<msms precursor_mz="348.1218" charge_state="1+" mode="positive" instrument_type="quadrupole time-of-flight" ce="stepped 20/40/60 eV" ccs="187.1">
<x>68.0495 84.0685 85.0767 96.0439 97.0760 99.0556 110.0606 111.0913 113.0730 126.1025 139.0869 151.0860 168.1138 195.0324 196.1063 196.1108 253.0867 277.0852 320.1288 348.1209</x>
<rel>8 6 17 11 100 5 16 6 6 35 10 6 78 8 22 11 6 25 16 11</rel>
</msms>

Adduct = [M+H]+
Neutral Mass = 347.1149
Precursor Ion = C16H19ClN5O2+
Formula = C16H18ClN5O2
Rdbe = 10
Groups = lactam; secondary amine; tertiary amine; benzene ring; aryl chloride
Smiles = c1(-c2cccc(Cl)c2)noc(CN2CCNC(=O)CC23CNC3)n1
